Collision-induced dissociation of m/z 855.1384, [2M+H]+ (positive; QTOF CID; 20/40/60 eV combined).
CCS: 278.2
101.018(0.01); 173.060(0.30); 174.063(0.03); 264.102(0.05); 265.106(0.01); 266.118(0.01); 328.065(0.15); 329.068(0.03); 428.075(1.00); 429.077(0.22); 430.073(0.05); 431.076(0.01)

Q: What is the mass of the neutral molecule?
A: 427.0660
Q: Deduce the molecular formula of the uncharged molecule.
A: C20H17N3O4S2
Q: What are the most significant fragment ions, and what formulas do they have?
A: 264.102 C17H14NO2+
Q: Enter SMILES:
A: CCc1oc2ccccc2c1C(=O)Nc1ccc(S(=O)(=O)Nc2nccs2)cc1
